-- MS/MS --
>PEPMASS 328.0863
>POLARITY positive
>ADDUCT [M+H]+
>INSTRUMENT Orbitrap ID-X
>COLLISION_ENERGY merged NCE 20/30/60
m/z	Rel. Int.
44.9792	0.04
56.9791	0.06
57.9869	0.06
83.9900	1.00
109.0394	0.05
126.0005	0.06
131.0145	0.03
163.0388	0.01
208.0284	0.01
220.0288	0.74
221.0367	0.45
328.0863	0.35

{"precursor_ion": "C15H14N5O2S+", "fragments": "220.0288 C8H6N5OS+", "formula": "C15H13N5O2S", "rdbe": "12", "groups": "benzene ring", "smiles": "Cc1ccc(OCc2nnc3sc(-c4cc(C)on4)nn23)cc1"}
